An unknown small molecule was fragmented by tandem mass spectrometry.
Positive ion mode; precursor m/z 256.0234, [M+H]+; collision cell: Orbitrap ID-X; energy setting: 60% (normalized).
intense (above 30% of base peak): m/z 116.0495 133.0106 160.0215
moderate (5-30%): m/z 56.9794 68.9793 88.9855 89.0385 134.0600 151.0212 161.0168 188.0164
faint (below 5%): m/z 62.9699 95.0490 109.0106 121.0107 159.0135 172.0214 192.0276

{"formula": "C11H7F2NO2S", "name": "4-(difluoromethyl)-2-phenyl-1,3-thiazole-5-carboxylic acid", "smiles": "O=C(O)c1sc(-c2ccccc2)nc1C(F)F"}
